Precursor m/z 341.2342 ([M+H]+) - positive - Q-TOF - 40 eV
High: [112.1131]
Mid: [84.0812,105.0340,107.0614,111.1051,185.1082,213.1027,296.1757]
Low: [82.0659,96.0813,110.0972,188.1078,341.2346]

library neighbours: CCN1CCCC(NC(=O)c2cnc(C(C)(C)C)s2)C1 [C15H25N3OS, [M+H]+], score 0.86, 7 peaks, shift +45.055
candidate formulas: C20H28N4O (+1.8 ppm), C14H30F2N4O3 (-4.9 ppm), C19H32O5 (+5.7 ppm), C20H33FOS (+9.7 ppm); 21 CHNOPSFCl formulas within 10 ppm
formula: C20H28N4O
smiles: CCN1CCCC(NC(=O)c2ccc(Cn3nc(C)cc3C)cc2)C1
